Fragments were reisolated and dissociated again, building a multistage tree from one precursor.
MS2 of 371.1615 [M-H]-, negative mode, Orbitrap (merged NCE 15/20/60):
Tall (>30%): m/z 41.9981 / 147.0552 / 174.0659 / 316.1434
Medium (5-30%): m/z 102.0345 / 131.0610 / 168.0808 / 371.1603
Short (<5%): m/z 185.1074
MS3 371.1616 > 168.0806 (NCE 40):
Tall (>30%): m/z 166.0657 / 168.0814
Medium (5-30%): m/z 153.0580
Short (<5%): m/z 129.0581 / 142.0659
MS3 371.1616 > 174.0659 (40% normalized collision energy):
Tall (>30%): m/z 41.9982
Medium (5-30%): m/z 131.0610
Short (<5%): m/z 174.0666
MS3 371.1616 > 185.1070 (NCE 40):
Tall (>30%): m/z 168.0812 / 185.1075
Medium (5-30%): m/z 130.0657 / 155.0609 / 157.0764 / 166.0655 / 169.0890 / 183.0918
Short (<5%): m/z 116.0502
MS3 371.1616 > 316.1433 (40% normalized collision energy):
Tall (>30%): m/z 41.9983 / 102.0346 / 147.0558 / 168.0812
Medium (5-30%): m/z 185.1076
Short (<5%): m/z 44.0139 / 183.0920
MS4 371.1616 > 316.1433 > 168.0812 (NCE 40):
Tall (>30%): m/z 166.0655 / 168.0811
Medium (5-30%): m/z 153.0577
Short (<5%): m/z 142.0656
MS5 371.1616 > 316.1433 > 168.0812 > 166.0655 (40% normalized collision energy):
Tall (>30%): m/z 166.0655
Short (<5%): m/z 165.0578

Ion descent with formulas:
C21H19N6O- -(C9H9N5O)-> C12H10N-
C21H19N6O- -(C9H6N4O)-> C12H13N2-
1. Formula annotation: C21H20N6O
2. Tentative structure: O=C(NC1CCCc2c1[nH]c1ccccc21)C(c1ccccc1)n1cnnn1
